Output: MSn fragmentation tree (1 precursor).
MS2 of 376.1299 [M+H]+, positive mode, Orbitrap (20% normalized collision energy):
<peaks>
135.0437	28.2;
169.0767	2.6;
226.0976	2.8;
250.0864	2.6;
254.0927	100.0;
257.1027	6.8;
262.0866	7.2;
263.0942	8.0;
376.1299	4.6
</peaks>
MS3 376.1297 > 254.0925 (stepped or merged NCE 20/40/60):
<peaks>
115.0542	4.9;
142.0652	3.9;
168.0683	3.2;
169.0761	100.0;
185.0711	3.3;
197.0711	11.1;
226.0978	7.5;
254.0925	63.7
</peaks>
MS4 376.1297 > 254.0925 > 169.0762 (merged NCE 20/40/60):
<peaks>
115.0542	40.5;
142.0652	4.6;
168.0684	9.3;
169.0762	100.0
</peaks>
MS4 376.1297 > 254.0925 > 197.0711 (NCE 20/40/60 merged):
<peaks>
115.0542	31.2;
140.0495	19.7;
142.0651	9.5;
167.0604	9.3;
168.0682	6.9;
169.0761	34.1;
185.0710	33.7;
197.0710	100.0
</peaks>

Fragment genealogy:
C21H18N3O4+ -(C7H6O2)-> C14H12N3O2+ -(C3H3NO2)-> C11H9N2+
C21H18N3O4+ -(C7H6O2)-> C14H12N3O2+ -(C2H3NO)-> C12H9N2O+
formula	C21H17N3O4
name	Nortadalafil
smiles	O=C1NCC(=O)N2C1Cc1c([nH]c3ccccc13)C2c1ccc2c(c1)OCO2
